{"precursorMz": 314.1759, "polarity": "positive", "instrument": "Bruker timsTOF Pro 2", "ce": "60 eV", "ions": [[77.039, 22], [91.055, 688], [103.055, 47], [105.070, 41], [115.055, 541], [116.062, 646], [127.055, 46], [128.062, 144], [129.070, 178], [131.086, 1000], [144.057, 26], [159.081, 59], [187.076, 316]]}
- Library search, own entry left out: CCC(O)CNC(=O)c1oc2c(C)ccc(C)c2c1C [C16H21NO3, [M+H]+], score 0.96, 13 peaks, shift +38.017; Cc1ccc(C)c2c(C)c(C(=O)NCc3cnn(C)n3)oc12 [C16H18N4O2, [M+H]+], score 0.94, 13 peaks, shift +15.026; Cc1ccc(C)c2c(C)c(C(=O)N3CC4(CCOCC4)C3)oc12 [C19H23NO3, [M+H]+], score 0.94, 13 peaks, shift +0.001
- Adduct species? [M+H]+
- Exact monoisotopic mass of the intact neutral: 313.1678
- Top-ranked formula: C19H23NO3
- Exercise: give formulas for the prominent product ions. 187.076 C12H11O2+, 131.086 C10H11+, 116.062 C9H8+, 115.055 C9H7+, 91.055 C7H7+
- Which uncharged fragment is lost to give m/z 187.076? C7H13NO
- What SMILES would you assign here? Cc1ccc(C)c2c(C)c(C(=O)NC3(C4CCOC4)CC3)oc12
